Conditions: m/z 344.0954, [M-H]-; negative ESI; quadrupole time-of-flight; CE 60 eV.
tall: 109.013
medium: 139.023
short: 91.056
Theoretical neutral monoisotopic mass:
345.1035
Candidate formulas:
C18H19NO4S (-2.3 ppm), C9H20ClN5O7 (-7.1 ppm), C16H22ClFNO2P (-9.8 ppm); 76 CHNOPSFCl formulas within 10 ppm
Best-fit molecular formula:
C18H19NO4S
The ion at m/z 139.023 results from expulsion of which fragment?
C11H11NO3
Q: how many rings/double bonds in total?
10
Detected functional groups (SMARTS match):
carboxylic acid; amide; benzene ring; thiophene
Resolved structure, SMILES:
CN(C(=O)c1cc2c(s1)CCOC2)C(Cc1ccccc1)C(=O)O
Name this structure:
2-(N-methyl-1-{4H,6H,7H-thieno[3,2-c]pyran-2-yl}formamido)-3-phenylpropanoic acid
